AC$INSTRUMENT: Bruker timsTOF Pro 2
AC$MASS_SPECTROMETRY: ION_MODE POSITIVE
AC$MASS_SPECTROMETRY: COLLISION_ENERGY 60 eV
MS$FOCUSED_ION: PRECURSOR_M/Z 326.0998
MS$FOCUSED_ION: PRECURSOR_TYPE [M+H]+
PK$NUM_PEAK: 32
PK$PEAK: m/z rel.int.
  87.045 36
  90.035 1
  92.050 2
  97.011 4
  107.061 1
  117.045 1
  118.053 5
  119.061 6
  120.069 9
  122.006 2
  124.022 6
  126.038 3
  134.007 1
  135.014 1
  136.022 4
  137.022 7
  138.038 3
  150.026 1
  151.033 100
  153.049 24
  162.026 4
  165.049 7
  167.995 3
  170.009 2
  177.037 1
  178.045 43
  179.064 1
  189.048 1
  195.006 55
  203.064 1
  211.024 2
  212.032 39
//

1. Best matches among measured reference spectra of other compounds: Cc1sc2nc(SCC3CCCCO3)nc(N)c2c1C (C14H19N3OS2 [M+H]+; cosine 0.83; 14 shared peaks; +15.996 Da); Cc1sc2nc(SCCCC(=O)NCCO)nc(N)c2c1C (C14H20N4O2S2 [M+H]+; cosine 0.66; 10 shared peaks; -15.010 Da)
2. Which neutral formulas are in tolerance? C14H11N7O3 (+0.6 ppm), C14H19N3O2S2 (+2.0 ppm), C12H24NO3PS2 (-3.1 ppm), C9H20ClN7S2 (+4.6 ppm), C13H15N3O7 (+4.7 ppm); 61 CHNOPSFCl formulas within 10 ppm
3. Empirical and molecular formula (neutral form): C14H19N3O2S2
4. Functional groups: ester; thioether; thiophene; pyrimidine
5. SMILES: CCOC(=O)CCCSc1nc(N)c2c(C)c(C)sc2n1
